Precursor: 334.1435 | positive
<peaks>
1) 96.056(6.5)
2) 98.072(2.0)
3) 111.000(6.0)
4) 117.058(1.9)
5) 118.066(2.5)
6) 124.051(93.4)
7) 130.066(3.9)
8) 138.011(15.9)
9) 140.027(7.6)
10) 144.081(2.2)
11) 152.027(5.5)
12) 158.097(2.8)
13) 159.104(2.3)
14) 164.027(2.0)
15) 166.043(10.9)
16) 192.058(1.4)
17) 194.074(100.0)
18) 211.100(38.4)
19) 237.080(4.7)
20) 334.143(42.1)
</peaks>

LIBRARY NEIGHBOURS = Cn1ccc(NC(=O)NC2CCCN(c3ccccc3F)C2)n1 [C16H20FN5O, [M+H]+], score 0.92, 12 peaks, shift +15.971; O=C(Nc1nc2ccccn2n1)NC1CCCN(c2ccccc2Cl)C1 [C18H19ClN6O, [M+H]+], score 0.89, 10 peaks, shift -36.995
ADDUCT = [M+H]+
CANDIDATE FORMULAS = C9H19F4N7S (+1.0 ppm), C16H20ClN5O (+1.8 ppm), C14H19N7OS (-2.9 ppm), C14H16FN7O2 (+3.8 ppm); 54 CHNOPSFCl formulas within 10 ppm
FORMULA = C16H20ClN5O
FRAGMENTS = 211.100 C11H16ClN2+; 194.074 C11H13ClN+; 124.051 C5H6N3O+
SMILES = Cn1ccc(NC(=O)NC2CCCN(c3ccccc3Cl)C2)n1
INSTRUMENT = Bruker timsTOF Pro 2
COLLISION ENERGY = 20/40/60 eV combined
CCS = 176.8
